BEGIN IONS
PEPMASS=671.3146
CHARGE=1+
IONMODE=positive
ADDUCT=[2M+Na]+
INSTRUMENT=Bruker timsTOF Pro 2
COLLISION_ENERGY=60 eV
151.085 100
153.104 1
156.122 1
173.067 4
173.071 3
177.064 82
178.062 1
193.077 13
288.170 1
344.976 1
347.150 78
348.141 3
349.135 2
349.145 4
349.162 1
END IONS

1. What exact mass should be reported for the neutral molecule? 324.1620
2. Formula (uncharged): C15H24N4O2S
3. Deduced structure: CC(C)(C)c1csc(CNC(=O)NCC(=O)N2CCCC2)n1
